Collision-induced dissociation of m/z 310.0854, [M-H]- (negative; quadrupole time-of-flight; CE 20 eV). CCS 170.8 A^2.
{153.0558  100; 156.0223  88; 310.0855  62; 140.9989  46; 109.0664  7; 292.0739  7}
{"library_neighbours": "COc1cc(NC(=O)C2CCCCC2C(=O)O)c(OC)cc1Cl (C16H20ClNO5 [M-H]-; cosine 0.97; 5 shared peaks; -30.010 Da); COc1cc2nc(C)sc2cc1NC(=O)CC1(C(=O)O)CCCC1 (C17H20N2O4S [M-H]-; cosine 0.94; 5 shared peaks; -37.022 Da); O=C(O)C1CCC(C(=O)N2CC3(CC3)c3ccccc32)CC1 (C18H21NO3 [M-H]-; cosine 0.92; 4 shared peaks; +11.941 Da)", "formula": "C15H18ClNO4", "fragments": "292.0739 C15H15ClNO3-; 156.0223 C7H7ClNO-; 153.0558 C8H9O3-; 109.0664 C7H9O-", "neutral_losses": "H2O (water) to 292.0739", "smiles": "COc1ccc(Cl)cc1NC(=O)CC1(C(=O)O)CCCC1"}
